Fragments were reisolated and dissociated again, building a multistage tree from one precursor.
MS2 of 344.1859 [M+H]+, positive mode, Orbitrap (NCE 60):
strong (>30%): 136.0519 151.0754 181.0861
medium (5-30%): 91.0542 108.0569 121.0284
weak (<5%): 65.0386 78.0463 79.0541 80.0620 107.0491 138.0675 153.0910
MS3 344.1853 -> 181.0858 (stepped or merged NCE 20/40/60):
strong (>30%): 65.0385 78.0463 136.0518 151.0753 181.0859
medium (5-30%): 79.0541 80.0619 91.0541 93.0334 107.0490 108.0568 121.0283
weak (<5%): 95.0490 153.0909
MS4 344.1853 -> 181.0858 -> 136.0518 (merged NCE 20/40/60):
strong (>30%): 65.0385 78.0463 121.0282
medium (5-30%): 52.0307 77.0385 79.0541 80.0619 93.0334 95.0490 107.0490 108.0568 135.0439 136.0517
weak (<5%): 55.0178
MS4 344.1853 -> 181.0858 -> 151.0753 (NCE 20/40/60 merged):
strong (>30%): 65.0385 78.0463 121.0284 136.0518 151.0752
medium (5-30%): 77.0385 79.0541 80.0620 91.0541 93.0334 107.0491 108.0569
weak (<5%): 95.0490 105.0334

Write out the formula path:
C20H26NO4+ -(C10H13NO)-> C10H13O3+ -(C2H5O)-> C8H8O2+
C20H26NO4+ -(C10H13NO)-> C10H13O3+ -(CH2O)-> C9H11O2+
Elemental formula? C20H25NO4. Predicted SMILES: COc1cc(OC)c(OC)cc1CNCC1OCCc2ccccc21.
